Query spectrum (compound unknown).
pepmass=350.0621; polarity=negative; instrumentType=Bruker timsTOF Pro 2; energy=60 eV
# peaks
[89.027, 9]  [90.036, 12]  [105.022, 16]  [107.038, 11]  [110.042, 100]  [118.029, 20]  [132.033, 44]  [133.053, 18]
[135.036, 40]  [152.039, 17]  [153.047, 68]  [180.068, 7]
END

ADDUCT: [M-H]-
FRAGMENTS: 153.047 C7H6FN2O-, 135.036 C7H4FN2-, 132.033 C7H4N2O-, 118.029 C7H4NO-, 110.042 C6H5FN-
FORMULA: C15H14FN3O4S
RDBE: 10
NAME: 4-(4-acetamidobenzenesulfonamido)-3-fluorobenzamide
SMILES: c1cc(NS(=O)(=O)c2ccc(NC(C)=O)cc2)c(F)cc1C(N)=O
